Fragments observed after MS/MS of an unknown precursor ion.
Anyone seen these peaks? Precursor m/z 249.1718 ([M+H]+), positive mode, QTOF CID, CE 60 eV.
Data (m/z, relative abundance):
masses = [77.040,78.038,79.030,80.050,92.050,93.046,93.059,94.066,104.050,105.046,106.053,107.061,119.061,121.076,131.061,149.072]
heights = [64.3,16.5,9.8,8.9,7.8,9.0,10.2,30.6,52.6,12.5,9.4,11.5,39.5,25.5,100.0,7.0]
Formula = C13H20N4O
Smiles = CC(C)c1ncncc1C(=O)N(C)C1CCNC1
Name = N-methyl-4-(propan-2-yl)-N-(pyrrolidin-3-yl)pyrimidine-5-carboxamide
